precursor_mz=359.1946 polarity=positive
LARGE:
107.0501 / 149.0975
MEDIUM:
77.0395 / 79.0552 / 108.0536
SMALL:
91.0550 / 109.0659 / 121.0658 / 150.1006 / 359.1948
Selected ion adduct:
[M+H]+
From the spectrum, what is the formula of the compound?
C18H25F3N2O2
Structure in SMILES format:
CC(=O)N1CC(NCc2ccccc2OC(C)C)CCC1C(F)(F)F
Instrument:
Bruker timsTOF Pro 2
Which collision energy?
20/40/60 eV combined
Collision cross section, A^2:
181.4
